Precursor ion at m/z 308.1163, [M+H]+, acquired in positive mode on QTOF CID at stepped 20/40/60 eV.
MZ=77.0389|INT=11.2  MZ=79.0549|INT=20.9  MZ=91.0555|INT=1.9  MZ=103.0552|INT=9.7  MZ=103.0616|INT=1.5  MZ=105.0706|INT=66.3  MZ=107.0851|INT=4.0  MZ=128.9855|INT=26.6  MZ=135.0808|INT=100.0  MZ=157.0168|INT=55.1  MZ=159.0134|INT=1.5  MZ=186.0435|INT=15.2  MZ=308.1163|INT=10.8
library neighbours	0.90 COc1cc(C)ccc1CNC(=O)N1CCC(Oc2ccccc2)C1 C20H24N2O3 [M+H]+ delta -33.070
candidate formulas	C15H18ClN3O2 (+0.9 ppm), C7H16F3N5O5 (-4.3 ppm), C9H20ClF2N3O4 (-6.6 ppm), C11H14ClN9 (+9.6 ppm), C18H14FN3O (-10.0 ppm); 41 CHNOPSFCl formulas within 10 ppm
formula	C15H18ClN3O2
smiles	CCn1ncc(Cl)c1C(=O)NCc1cccc(OC)c1C
name	4-chloro-1-ethyl-N-[(3-methoxy-2-methylphenyl)methyl]-1H-pyrazole-5-carboxamide
